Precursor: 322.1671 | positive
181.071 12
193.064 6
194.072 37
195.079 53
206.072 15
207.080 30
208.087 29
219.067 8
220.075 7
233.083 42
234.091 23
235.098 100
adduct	[M+H]+
candidate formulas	C18H19N5O (+2.7 ppm), C13H19F4N5 (+6.7 ppm), C15H25F2NO2S (+7.5 ppm); 25 CHNOPSFCl formulas within 10 ppm
formula	C18H19N5O
fragments	235.098 C14H11N4+, 233.083 C14H9N4+, 194.072 C12H8N3+
smiles	Cc1cc(NCC(C)(C)C(N)=O)n2c(nc3ccccc32)c1C#N
instrument	Bruker timsTOF Pro 2
collision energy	60 eV
ccs	179.3
